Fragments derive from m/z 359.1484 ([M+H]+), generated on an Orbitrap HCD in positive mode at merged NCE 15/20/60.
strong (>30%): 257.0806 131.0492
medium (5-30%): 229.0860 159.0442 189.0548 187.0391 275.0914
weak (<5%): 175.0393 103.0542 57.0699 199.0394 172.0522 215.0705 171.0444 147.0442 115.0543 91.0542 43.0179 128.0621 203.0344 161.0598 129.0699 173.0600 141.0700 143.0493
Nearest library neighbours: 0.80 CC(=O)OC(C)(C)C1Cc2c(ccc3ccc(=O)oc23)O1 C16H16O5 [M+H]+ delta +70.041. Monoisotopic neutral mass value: 358.1416. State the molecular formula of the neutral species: C20H22O6. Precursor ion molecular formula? C20H23O6+. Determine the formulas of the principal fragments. 275.0914 C15H15O5+, 257.0806 C15H13O4+, 229.0860 C14H13O3+, 189.0548 C11H9O3+, 187.0391 C11H7O3+, 175.0393 C10H7O3+, 159.0442 C10H7O2+, 131.0492 C9H7O+. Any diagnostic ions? 57.0699 = butyl cation. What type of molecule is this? Phenylpropanoids and polyketides / Coumarins and derivatives. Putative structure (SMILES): C=C1COC(c2c(OC)ccc3ccc(=O)oc23)C1OC(=O)CC(C)C.
